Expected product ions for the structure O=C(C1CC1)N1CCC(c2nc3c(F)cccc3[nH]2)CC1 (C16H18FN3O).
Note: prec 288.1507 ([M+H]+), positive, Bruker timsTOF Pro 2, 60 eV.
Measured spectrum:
>30% at m/z 82.0657 [C5H8N+] / 125.0515 / 137.0521 [C7H6FN2+] / 174.0597 [C10H7FN2+] / 175.0668 [C10H8FN2+] / 187.0674 [C11H8FN2+] / 188.0743 [C11H9FN2+] / 203.0992 [C12H12FN2+].
Collision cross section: 163.3
